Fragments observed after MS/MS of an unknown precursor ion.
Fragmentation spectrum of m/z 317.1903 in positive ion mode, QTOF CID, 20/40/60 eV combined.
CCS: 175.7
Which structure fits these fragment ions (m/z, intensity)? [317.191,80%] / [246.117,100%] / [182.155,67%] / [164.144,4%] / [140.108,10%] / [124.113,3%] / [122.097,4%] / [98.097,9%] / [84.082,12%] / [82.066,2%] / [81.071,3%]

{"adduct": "[M+H]+", "neutral_mass": "316.1821", "precursor_ion": "C15H29N2O3S+", "fragments": "246.117 C11H20NO3S+, 182.155 C11H20NO+, 164.144 C11H18N+, 140.108 C8H14NO+, 122.097 C8H12N+, 98.097 C6H12N+, 84.082 C5H10N+", "neutral_losses": "C4H9N (pyrrolidine) to 246.117", "diagnostic_ions": "84.082 = tetrahydropyridinium (piperidine type)", "formula": "C15H28N2O3S", "rdbe": "3", "groups": "alcohol, tertiary amine, sulfonamide, piperidine, pyrrolidine", "smiles": "C=CCCC(O)CN1CCC(S(=O)(=O)N2CCCC2)CC1"}
